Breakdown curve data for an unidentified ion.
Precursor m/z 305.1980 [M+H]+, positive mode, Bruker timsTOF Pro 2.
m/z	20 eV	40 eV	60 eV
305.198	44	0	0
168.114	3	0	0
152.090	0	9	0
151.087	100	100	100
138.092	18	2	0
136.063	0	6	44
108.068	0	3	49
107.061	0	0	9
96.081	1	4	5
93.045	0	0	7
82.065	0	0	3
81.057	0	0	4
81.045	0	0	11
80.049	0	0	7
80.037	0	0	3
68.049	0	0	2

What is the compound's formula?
C16H24N4O2
Q: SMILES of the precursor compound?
Cc1noc(C)c1C(C)CNC(=O)c1cc(C(C)C)n(C)n1
